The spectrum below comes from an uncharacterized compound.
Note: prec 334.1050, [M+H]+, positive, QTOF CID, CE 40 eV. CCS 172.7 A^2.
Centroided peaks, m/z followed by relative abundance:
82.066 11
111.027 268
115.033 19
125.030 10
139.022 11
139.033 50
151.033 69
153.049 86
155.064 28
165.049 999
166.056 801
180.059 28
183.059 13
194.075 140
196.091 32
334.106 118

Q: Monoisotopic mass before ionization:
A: 333.0970
Q: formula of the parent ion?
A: C16H20N3OS2+
Q: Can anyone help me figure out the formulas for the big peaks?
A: 166.056 C8H10N2S+, 165.049 C8H9N2S+, 111.027 C6H7S+
Q: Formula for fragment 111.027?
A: C6H7S+
Q: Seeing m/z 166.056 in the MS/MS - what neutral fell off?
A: C8H10NOS
Q: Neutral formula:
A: C16H19N3OS2
Q: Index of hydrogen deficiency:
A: 9
Q: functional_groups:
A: amide; thiophene; imidazole; thiazole
Q: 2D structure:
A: n1c(C)c(CN(C)C(=O)C(C)c2cccs2)n2cc(C)sc12
